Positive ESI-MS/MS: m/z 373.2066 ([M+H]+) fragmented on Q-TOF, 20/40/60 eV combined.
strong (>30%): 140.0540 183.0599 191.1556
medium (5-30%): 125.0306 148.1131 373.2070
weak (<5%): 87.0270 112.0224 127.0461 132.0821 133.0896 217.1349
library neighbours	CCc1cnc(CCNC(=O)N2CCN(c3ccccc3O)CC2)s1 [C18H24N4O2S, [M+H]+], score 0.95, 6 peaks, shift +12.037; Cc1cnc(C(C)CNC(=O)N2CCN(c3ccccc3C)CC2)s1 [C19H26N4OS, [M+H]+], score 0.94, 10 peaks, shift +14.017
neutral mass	372.1984
formula	C20H28N4OS
rdbe	9
smiles	CCc1cnc(CCNC(=O)N2CCN(c3cccc(C)c3C)CC2)s1
